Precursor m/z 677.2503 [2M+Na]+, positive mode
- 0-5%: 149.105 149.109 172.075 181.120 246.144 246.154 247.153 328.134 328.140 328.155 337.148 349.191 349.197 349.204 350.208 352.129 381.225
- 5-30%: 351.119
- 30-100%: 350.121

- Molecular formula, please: C14H16F3N5O
- Ring/double-bond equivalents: 8
- SMILES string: Cn1cc(C2CCCCN2C(=O)c2cc(C(F)(F)F)n[nH]2)cn1
- Which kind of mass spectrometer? Bruker timsTOF Pro 2
- CE: 40 eV
- CCS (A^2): 248.0
